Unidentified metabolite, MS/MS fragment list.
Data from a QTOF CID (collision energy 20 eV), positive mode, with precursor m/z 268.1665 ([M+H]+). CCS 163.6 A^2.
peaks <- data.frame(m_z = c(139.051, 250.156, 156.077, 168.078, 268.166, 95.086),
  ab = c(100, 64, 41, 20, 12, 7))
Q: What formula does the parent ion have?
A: C13H22N3O3+
Q: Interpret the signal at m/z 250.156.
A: C13H20N3O2+
Q: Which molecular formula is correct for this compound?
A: C13H21N3O3
Q: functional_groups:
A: amide, alcohol, methoxy, pyrazole
Q: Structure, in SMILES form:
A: COc1cc(C(=O)NCC2CCCCC2O)nn1C
Q: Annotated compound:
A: N-{[(1S,2R)-2-hydroxycyclohexyl]methyl}-5-methoxy-1-methyl-1H-pyrazole-3-carboxamide
